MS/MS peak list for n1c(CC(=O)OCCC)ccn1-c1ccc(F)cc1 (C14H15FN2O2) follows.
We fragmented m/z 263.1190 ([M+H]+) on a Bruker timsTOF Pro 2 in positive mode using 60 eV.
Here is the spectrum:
• 148.0561; 64%
• 135.0483; 59%
• 134.0407; 20%
• 128.0500; 21% C9H6N+
• 122.0412; 24%
• 101.0393; 31%
• 95.0300; 100% C6H4F+
• 75.0237; 33%
